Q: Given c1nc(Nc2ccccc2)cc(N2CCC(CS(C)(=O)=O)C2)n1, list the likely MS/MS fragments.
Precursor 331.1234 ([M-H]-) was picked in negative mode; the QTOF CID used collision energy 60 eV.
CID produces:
63.962 = 60 "O2S-", 78.986 = 17 "CH3O2S-", 105.032 = 24, 116.050 = 18, 117.046 = 14 "C7H5N2-", 168.056 = 19 "C10H6N3-", 195.068 = 21 "C11H7N4-", 197.084 = 100 "C11H9N4-"
Collision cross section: 184.8
